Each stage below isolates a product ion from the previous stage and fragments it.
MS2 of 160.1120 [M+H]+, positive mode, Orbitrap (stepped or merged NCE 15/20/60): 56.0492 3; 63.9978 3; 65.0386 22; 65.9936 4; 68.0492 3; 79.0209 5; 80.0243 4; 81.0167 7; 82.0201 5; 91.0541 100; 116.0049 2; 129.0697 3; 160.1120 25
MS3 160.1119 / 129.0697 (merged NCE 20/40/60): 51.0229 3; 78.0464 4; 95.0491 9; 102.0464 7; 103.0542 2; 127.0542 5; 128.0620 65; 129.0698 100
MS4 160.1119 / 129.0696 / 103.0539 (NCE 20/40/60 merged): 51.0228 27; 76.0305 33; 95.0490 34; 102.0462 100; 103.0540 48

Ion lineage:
C11H14N+, minus CH5N gives C10H9+, minus C2H2 gives C8H7+
1. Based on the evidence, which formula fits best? C11H13N
2. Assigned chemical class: Benzene and substituted derivatives / Phenylmethylamines
3. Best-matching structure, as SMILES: C#CCN(C)Cc1ccccc1
4. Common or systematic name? pargyline
